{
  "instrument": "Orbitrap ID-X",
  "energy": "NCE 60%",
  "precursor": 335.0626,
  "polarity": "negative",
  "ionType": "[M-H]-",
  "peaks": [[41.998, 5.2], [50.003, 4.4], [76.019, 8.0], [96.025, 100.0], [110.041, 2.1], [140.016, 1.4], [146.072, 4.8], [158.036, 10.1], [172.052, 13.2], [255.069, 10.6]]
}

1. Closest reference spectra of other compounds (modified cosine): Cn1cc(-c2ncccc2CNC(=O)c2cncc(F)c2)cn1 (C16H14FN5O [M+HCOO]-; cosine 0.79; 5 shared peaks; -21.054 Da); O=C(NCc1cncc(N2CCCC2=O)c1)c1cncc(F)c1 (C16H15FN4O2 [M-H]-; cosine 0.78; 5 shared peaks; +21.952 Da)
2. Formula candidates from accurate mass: C13H21Cl2F3S (+1.7 ppm), C14H13FN4O3S (+1.9 ppm), C9H20Cl2FN4O2P (+4.1 ppm), C12H15F6O2P (-4.5 ppm); 54 CHNOPSFCl formulas within 5 ppm
3. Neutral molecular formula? C14H13FN4O3S
4. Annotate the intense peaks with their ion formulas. 255.069 C13H8FN4O-; 146.072 C8H8N3-; 96.025 C5H3FN-; 76.019 C5H2N-; 41.998 CNO-
5. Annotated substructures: amide; aniline nitrogen; sulfonamide; benzene ring; pyridine; aryl fluoride
6. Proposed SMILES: CN1c2ccc(NC(=O)c3cncc(F)c3)cc2N(C)S1(=O)=O
